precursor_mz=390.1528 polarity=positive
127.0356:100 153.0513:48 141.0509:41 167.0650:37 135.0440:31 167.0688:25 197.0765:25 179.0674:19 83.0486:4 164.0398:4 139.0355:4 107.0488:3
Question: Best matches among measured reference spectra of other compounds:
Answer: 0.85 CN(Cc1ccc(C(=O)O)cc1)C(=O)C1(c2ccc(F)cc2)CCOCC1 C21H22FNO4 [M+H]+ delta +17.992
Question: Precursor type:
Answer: [M+H]+
Question: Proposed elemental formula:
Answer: C21H21F2NO4
Question: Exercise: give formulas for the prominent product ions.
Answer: 179.0674 C11H9F2+; 167.0650 C10H9F2+; 153.0513 C9H7F2+; 141.0509 C8H7F2+; 139.0355 C8H5F2+; 135.0440 C8H7O2+; 127.0356 C7H5F2+; 83.0486 C5H7O+
Question: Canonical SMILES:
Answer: c1cc(C2(C(=O)N(C)Cc3ccc(C(=O)O)cc3)CCOCC2)c(F)cc1F
Question: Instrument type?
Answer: Bruker timsTOF Pro 2
Question: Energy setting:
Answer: 40 eV
Question: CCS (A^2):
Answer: 188.3
